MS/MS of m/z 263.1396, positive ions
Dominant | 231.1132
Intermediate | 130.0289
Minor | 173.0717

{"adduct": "[M+H]+", "neutral_mass": "262.1317", "formula": "C14H18N2O3", "neutral_losses": "CH4O (methanol) to 231.1132", "rdbe": "7", "smiles": "COCCN(CCOC)C(=O)c1cccc(C#N)c1", "instrument": "Bruker timsTOF Pro 2", "collision_energy": "20 eV", "ccs": "160.8"}
